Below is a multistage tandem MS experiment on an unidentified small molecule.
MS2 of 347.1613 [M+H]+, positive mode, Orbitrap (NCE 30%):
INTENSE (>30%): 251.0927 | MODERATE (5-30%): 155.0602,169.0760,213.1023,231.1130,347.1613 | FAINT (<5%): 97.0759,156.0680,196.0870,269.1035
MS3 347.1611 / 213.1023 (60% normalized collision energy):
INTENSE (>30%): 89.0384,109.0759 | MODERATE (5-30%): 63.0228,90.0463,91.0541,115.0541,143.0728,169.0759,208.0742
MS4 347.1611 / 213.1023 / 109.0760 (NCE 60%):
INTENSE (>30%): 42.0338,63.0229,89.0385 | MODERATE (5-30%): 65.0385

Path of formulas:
C19H19N6O+, minus C6H6N4 gives C13H13N2O+, minus C7H4O gives C6H9N2+
1. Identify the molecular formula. C19H18N6O
2. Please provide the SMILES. Cc1cc(C)n(Cc2cccc(C(=O)Nc3cn4cccnc4n3)c2)n1
3. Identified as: 3-[(3,5-dimethyl-1H-pyrazol-1-yl)methyl]-N-{imidazo[1,2-a]pyrimidin-2-yl}benzamide
